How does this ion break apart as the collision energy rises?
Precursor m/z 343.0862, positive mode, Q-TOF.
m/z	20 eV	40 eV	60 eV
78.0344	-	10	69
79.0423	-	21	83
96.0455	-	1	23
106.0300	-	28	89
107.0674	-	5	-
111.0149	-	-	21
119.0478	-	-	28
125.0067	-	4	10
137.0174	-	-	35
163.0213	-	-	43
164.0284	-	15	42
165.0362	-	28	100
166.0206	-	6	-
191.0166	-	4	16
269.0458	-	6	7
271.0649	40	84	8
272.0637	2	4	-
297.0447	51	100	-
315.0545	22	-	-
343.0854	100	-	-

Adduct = [M+H]+
Fragments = 315.0545 C14H11N4O3S+; 297.0447 C14H9N4O2S+; 271.0649 C13H11N4OS+; 164.0284 C7H6N3S+; 106.0300 C6H4NO+; 79.0423 C5H5N+; 78.0344 C5H4N+
Formula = C16H14N4O3S
Smiles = CCOC(=O)Nc1nc2ccc(NC(=O)c3ccncc3)cc2s1
